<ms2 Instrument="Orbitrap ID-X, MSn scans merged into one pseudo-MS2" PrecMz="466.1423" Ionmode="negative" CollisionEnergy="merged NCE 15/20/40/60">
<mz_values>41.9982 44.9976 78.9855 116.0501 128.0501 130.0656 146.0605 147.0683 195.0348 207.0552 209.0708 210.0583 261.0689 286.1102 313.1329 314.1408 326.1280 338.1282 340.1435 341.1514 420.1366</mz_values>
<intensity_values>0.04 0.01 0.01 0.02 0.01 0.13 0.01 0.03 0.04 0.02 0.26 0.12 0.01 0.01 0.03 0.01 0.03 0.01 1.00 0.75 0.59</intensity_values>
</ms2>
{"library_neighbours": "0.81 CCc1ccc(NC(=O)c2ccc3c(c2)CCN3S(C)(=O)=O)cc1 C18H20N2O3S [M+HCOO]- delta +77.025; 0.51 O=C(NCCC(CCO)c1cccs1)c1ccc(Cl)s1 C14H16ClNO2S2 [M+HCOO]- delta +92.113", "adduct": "[M+HCOO]-", "candidate_formulas": "C14H31NO9S2 (+0.2 ppm), C15H21F6N3O4 (+1.1 ppm), C17H29FN3O2PS2 (+4.3 ppm), C23H23N3O3S (-4.5 ppm); 90 CHNOPSFCl formulas within 5 ppm", "formula": "C23H23N3O3S", "smiles": "CS(=O)(=O)N1CCCc2cc(C(=O)Nc3ccc(Cc4ccncc4)cc3)ccc21"}
